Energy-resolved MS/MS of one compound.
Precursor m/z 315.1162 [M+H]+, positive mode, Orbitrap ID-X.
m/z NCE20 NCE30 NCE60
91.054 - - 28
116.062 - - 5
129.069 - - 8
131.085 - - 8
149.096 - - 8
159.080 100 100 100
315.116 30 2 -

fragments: 159.080 C11H11O+, 91.054 C7H7+
formula: C17H18N2O2S
smiles: CC(=O)c1sc(NC(=O)c2ccc3c(c2)CCCC3)nc1C
